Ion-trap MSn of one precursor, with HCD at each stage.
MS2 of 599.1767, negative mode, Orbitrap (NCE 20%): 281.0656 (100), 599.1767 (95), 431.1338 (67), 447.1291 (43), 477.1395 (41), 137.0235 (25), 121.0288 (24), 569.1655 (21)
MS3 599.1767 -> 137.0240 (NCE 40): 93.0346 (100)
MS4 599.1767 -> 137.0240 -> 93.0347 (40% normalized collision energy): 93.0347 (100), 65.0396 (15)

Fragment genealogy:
C30H31O13- -(C23H26O10)-> C7H5O3- -(CO2)-> C6H5O-
1. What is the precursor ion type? [M-H]-
2. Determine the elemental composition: C30H32O13
3. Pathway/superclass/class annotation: Terpenoids; Monoterpenoids; Pinane monoterpenoids
4. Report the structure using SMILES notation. C1(O)C(COC(=O)c2ccc(O)cc2)OC(OC23CC4C5(O)CC2(C)OC(O5)C43COC(=O)c2ccccc2)C(O)C1O
5. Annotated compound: mudanpioside C
